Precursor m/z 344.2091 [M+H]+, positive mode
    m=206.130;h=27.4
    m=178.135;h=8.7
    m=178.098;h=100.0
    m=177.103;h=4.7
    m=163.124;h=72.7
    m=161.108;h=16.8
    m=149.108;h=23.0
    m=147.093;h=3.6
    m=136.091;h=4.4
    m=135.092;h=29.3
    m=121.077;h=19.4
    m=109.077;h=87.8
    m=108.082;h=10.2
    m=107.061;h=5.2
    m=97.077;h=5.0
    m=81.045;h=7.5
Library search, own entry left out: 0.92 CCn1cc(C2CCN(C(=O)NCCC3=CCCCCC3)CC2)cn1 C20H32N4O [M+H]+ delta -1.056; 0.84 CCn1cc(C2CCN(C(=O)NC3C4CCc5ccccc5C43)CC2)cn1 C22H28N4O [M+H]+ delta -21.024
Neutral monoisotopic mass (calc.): 343.2008
Which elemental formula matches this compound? C18H25N5O2
Calculated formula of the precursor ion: C18H26N5O2+
Identify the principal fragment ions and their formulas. 178.098 C9H12N3O+, 163.124 C10H15N2+, 109.077 C6H9N2+
Which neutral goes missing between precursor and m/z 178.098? C9H14N2O
What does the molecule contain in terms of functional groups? urea, piperidine, pyrazole
Known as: N-(5-cyclopropyl-3-methyl-1,2-oxazol-4-yl)-4-(1-ethyl-1H-pyrazol-4-yl)piperidine-1-carboxamide
Which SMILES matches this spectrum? CCn1cc(C2CCN(C(=O)Nc3c(C)noc3C3CC3)CC2)cn1
MS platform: Bruker timsTOF Pro 2
Energy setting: 40 eV
Collision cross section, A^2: 189.1
